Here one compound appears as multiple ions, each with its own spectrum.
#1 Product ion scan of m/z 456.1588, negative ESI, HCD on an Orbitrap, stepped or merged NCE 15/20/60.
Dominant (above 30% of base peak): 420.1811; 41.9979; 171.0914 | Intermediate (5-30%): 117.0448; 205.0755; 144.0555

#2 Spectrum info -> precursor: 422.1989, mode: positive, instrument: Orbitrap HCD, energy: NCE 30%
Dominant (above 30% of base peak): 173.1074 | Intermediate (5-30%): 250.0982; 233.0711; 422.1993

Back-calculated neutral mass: 421.1894 from 456.1588 as [M+Cl]-, 421.1916 from 422.1989 as [M+H]+.
{"formula": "C26H23N5O", "fragments": "from the [M+Cl]- precursor, 420.1811 C26H22N5O-; 205.0755 C14H9N2-; 171.0914 C11H11N2-; 117.0448 C7H5N2-; 41.9979 CNO-", "smiles": "CC(C)C(NC(=O)c1cc(-c2cccnc2)nc2ccccc12)c1nc2ccccc2[nH]1"}
